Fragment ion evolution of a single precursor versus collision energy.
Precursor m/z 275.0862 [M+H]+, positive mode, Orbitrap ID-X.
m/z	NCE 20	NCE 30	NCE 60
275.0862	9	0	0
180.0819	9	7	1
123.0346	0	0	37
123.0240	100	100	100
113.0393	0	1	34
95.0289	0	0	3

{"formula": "C11H15FN2O3S", "smiles": "N(C)(CCNS(C)(=O)=O)C(=O)c1ccc(F)cc1"}
